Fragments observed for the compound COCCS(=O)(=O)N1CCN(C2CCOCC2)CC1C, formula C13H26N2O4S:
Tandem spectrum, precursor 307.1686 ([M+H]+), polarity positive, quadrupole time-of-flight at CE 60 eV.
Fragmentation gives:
68.0499 | 5 [C4H6N+]
70.0662 | 8 [C4H8N+]
82.0661 | 5 [C5H8N+]
84.0816 | 100 [C5H10N+]
85.0655 | 4 [C5H9O+]
85.0780 | 32
96.0813 | 14 [C6H10N+]
97.0764 | 6 [C5H9N2+]
111.0930 | 4 [C6H11N2+]
114.0918 | 43 [C6H12NO+]
126.0918 | 16 [C7H12NO+]
128.1075 | 30 [C7H14NO+]
Collision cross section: 169.8
